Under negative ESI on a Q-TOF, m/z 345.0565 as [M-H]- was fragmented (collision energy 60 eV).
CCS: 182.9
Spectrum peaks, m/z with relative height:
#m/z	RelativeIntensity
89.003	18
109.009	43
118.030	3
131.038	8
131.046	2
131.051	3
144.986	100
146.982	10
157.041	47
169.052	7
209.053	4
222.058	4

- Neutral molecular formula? C16H12ClFN4O2
- Exercise: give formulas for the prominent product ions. 169.052 C9H5N4-, 144.986 C6H3ClFO-, 109.009 C6H2FO-, 89.003 C6HO-
- What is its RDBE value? 12
- Functional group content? amide, benzene ring, aryl fluoride, aryl chloride
- What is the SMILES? O=C(COc1ccc(F)cc1Cl)Nc1ccc(-c2nnc[nH]2)cc1
